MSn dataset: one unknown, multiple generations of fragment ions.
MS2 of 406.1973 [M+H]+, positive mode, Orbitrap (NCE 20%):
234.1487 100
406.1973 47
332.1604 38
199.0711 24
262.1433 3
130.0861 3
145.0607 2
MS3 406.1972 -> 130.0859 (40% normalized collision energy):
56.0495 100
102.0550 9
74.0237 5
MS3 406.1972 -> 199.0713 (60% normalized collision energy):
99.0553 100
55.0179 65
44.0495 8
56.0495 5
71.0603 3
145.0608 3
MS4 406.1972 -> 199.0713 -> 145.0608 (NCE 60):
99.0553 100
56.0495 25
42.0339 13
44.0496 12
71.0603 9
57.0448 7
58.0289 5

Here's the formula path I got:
C20H28N3O6+ -(C14H16N2O4)-> C6H12NO2+
C20H28N3O6+ -(C12H17NO2)-> C8H11N2O4+ -(C3H2O)-> C5H9N2O3+
- Identify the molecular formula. C20H27N3O6
- Identify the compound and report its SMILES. CCOC(=O)C(CCc1ccccc1)NC(C)C(=O)N1C(=O)N(C)CC1C(=O)O
- Name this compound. imidapril
